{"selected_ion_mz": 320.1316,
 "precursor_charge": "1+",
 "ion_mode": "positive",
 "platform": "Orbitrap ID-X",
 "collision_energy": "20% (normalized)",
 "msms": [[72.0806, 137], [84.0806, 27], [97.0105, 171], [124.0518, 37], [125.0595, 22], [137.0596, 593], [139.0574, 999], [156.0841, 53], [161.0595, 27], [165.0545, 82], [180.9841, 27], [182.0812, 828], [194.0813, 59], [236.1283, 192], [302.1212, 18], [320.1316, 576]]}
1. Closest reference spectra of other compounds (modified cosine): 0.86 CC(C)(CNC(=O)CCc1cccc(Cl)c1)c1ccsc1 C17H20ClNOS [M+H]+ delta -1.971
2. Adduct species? [M+H]+
3. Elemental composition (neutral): C17H21NO3S
4. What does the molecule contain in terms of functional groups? amide, methoxy, benzene ring, thiophene
5. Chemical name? 2-(4-methoxyphenoxy)-N-[2-methyl-2-(thiophen-3-yl)propyl]acetamide
6. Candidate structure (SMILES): COc1ccc(OCC(=O)NCC(C)(C)c2ccsc2)cc1
